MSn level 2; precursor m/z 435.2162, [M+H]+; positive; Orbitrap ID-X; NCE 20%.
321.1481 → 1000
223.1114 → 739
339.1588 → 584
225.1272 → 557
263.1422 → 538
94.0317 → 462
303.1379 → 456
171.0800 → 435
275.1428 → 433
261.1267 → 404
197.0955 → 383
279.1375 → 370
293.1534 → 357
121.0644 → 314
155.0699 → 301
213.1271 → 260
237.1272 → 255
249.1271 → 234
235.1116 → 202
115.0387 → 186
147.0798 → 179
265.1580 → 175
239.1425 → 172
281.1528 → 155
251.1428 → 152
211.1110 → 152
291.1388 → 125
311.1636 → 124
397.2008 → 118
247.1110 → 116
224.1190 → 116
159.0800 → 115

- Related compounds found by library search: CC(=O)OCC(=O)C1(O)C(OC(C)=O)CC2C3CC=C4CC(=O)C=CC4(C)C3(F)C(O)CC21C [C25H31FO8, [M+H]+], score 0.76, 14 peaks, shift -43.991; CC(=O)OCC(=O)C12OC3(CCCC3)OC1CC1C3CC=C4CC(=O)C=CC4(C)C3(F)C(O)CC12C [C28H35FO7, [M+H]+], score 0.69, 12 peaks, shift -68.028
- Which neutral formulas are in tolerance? C19H32ClFN4O4 (-1.6 ppm), C14H29F3N6O6 (-2.6 ppm), C24H31FO6 (-3.6 ppm); 73 CHNOPSFCl formulas within 5 ppm
- Which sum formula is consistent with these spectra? C24H31FO6
- Which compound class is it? Lipids and lipid-like molecules > Steroids and steroid derivatives > Hydroxysteroids
- Structure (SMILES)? CC1(C)OC2CC3C4CC(F)C5=CC(=O)C=CC5(C)C4C(O)CC3(C)C2(C(=O)CO)O1
- Proper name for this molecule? flunisolide
